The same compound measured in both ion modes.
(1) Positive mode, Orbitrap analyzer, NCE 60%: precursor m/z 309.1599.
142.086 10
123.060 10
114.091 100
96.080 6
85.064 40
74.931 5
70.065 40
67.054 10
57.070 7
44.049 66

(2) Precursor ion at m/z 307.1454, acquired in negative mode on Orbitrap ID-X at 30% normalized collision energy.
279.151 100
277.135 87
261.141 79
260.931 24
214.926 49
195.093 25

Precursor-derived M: 308.1526 from 309.1599 as [M+H]+; 308.1527 from 307.1454 as [M-H]-.
Q: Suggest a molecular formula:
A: C16H21FN2O3
Q: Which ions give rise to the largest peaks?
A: from the [M+H]+ precursor, 114.091 C6H12NO+; 85.064 C5H9O+; 70.065 C4H8N+; 67.054 C5H7+; 44.049 C2H6N+
Q: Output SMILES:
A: C1CCCC(O)C(=O)N1CC(=O)NCc1ccc(C)c(F)c1
Q: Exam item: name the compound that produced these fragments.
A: N-[(3-fluoro-4-methylphenyl)methyl]-2-(3-hydroxy-2-oxoazepan-1-yl)acetamide
